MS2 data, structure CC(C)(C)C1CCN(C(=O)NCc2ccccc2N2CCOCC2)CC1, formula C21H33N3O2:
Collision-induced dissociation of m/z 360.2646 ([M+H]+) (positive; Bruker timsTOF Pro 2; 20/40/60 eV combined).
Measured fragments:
219.1142:100(C12H15N2O2+) 176.1082:99(C11H14NO+) 360.2661:56(C21H34N3O2+) 146.0973:19(C10H12N+) 148.1128:18(C10H14N+) 168.1391:17(C10H18NO+) 142.1598:13(C9H20N+) 118.0658:13(C8H8N+) 164.1079:12(C10H14NO+) 120.0816:8(C8H10N+) 131.0740:6(C9H9N+) 91.0551:4(C7H7+)
CCS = 192.3
